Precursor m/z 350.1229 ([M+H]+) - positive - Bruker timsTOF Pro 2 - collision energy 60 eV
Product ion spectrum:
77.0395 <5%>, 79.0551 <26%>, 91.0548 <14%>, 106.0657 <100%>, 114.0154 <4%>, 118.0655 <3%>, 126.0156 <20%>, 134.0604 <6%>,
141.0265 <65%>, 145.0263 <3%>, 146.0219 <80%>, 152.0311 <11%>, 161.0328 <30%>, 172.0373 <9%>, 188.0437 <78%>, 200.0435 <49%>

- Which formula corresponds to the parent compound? C16H14F3N5O
- Name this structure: 2-phenyl-2-({[6-(trifluoromethyl)-[1,2,4]triazolo[4,3-a]pyridin-3-yl]methyl}amino)acetamide
- Putative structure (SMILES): NC(=O)C(NCc1nnc2ccc(C(F)(F)F)cn12)c1ccccc1
